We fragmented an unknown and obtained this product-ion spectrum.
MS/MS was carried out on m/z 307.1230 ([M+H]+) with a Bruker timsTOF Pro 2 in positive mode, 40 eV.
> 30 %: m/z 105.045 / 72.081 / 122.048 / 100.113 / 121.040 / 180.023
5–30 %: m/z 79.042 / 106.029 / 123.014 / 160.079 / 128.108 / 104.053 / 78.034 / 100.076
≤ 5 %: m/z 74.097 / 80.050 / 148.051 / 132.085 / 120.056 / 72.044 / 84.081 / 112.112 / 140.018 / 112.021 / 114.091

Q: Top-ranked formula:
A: C14H18N4O2S
Q: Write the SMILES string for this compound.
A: S(c1nnc(-c2ccncc2)o1)C(C)C(=O)N(CC)CC
Q: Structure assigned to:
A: N,N-diethyl-2-{[5-(pyridin-4-yl)-1,3,4-oxadiazol-2-yl]sulfanyl}propanamide
